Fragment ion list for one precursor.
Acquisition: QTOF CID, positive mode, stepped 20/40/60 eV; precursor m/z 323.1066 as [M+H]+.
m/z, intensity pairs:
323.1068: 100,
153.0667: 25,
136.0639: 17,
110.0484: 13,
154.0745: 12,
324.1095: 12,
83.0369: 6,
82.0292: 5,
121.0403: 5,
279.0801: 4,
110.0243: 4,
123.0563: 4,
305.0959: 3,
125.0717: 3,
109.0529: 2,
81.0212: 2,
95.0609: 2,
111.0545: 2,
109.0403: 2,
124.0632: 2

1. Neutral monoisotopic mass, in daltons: 322.0987
2. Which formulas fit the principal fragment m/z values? 279.0801 C13H15N2O3S+; 154.0745 C7H10N2O2+; 153.0667 C7H9N2O2+; 136.0639 C7H8N2O+; 123.0563 C6H7N2O+; 121.0403 C6H5N2O+; 110.0484 C5H6N2O+
3. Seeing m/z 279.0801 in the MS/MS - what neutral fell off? C2H4O
4. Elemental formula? C15H18N2O4S
5. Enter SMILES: Cc1ccc(S(=O)(=O)Nc2ccc(=O)n(CCO)c2)cc1C
